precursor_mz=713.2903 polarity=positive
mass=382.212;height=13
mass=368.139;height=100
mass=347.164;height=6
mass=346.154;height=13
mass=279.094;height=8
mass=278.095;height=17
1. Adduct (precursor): [2M+Na]+
2. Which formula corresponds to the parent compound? C18H20FN3O3
3. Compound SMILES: O=C(NCC(C(=O)O)c1ccc(F)cc1)c1ccnn1C1CCCC1
4. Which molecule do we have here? 3-[(1-cyclopentyl-1H-pyrazol-5-yl)formamido]-2-(4-fluorophenyl)propanoic acid
5. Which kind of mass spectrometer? Bruker timsTOF Pro 2
6. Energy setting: 40 eV
7. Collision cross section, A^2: 259.6
